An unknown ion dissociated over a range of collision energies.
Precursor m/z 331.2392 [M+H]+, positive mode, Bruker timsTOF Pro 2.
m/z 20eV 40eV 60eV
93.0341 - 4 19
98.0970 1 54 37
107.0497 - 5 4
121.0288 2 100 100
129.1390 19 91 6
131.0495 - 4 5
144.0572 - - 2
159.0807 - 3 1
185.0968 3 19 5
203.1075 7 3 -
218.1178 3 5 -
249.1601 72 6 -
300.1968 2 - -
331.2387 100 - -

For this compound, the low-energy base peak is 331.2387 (C20H31N2O2+) and the high-energy base peak is 121.0288 (C7H5O2+).
Which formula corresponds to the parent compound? C20H30N2O2. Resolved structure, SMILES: C1CCC(CNC)CN1C(=O)c1ccccc1OC1CCCCC1. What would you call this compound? ({1-[2-(cyclohexyloxy)benzoyl]piperidin-3-yl}methyl)(methyl)amine.
